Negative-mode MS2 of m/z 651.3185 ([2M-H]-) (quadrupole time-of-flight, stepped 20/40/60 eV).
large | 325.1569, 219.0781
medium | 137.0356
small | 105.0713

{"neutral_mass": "326.1630", "formula": "C19H22N2O3", "precursor_ion": "C38H43N4O6-", "fragments": "325.1569 C19H21N2O3-, 219.0781 C11H11N2O3-, 137.0356 C6H5N2O2-, 105.0713 C8H9-", "rdbe": "10", "smiles": "Cc1cccc(CC2(O)CCN(C(=O)c3cc[nH]c(=O)c3)CC2)c1"}
